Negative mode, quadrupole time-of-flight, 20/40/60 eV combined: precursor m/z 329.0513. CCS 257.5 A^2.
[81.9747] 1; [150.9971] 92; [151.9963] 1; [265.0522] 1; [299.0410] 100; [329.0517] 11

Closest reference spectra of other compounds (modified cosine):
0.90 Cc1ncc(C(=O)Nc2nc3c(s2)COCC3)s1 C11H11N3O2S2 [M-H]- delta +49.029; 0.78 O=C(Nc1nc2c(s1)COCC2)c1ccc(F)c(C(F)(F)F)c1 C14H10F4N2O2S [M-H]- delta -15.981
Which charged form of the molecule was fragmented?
[M-H]-
Assigned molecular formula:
C15H11FN4O2S
Exercise: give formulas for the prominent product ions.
299.0410 C14H8FN4OS-; 150.9971 C6H3N2OS-
Give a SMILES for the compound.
O=C(Nc1nc2c(s1)COCC2)c1cc(F)cc2nccnc12
